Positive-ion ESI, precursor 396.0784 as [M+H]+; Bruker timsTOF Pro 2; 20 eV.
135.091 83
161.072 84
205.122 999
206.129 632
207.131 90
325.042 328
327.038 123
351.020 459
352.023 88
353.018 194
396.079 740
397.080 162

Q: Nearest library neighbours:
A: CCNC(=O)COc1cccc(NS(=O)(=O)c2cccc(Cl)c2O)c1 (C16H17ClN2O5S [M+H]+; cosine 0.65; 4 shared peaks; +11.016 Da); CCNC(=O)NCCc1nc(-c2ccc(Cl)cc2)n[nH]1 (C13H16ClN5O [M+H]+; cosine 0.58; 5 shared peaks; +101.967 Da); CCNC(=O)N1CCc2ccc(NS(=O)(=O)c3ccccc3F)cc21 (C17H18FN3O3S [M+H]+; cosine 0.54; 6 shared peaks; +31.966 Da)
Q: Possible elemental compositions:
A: C17H18ClN3O4S (+1.2 ppm), C13H22ClF3NO3PS (+3.2 ppm), C12H19Cl2N7O2S (+3.4 ppm), C16H13N9S2 (-6.1 ppm), C15H17ClF3N3O2S (+7.4 ppm); 186 CHNOPSFCl formulas within 10 ppm
Q: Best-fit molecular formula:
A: C17H18ClN3O4S
Q: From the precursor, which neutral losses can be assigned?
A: C2H7N (dimethylamine or ethylamine) to 351.020
Q: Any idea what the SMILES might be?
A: Clc1cccc(S(=O)(=O)Nc2ccc3c(c2)N(C(=O)NCC)CC3)c1O
